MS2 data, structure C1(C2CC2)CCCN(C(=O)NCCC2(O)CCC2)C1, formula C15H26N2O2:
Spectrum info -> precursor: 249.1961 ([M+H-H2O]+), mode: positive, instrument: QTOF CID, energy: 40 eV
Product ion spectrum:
110.097:100
152.108:77
124.113:46
67.055:30
70.065:30
81.070:29
123.081:23
79.055:23
109.101:16
84.081:14
126.128:12
98.060:10
